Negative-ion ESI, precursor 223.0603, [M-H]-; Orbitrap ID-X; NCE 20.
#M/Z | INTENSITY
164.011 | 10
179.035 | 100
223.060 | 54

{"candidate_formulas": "C6H13ClN4O3 (-0.2 ppm), C12H13FOS (+2.1 ppm), C11H12O5 (-4.0 ppm); 5 CHNOPSFCl formulas within 5 ppm", "formula": "C11H12O5", "fragments": "179.035 C9H7O4-, 164.011 C8H4O4-", "class": "2-benzopyrans", "groups": "lactone; phenol; alcohol; methoxy; benzene ring", "smiles": "COc1cc(O)c2c(c1)C(O)C(C)OC2=O"}
